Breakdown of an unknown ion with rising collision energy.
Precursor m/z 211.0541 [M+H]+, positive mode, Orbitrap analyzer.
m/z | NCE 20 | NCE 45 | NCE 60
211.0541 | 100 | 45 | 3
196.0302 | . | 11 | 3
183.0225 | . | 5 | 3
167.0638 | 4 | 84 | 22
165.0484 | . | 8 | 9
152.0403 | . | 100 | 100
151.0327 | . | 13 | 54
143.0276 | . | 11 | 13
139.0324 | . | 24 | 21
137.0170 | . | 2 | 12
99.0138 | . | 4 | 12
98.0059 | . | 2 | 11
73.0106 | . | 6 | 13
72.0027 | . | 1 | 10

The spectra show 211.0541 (C9H11N2O2S+) as the strongest signal at low energy, with 152.0403 (C7H8N2S+) taking its place at high energy.
{"fragments": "196.0302 C8H8N2O2S+, 167.0638 C8H11N2S+, 152.0403 C7H8N2S+, 151.0327 C7H7N2S+, 139.0324 C6H7N2S+, 137.0170 C6H5N2S+", "formula": "C9H10N2O2S", "smiles": "CCc1nc2sc(C)cn2c1C(=O)O"}
